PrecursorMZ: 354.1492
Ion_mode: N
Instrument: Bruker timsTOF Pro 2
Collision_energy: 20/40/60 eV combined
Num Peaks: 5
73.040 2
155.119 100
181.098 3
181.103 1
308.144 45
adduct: [M+HCOO]-
neutral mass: 309.1511
candidate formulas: C15H23N3O2S (-0.3 ppm), C15H20F5N (-1.9 ppm), C23H19N (-2.4 ppm), C15H20FN3O3 (+6.9 ppm), C10H21ClFN7O (+9.6 ppm); 27 CHNOPSFCl formulas within 10 ppm
formula: C15H23N3O2S
fragments: 308.144 C15H22N3O2S-, 181.098 C9H13N2O2-, 155.119 C8H15N2O-
smiles: Cc1ccc(CNC(=O)NCC(=O)NC2CCCCC2)s1
